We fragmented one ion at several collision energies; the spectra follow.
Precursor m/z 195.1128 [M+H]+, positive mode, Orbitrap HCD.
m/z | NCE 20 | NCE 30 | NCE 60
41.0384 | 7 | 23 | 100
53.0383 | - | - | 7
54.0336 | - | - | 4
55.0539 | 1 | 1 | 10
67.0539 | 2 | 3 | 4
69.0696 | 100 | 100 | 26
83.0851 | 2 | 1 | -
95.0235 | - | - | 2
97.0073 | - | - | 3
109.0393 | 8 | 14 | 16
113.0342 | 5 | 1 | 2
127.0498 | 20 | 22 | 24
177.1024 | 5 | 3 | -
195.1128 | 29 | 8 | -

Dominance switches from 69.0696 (C5H9+) to 41.0384 (C3H5+) across the collision energy range.
Formula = C10H14N2O2
Smiles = Cc1cc(C(=O)O)nn1C(C)C1CC1
